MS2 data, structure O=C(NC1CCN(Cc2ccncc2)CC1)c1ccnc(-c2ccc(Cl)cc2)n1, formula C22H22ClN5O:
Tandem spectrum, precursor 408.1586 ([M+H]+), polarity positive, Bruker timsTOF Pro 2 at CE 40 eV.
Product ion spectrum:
80.0503 7
92.0502 8
96.0813 5
121.0768 8
173.1080 6
175.1240 100
189.0224 13
216.0328 3
258.0802 10
286.0751 36
408.1589 6
Collision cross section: 207.3
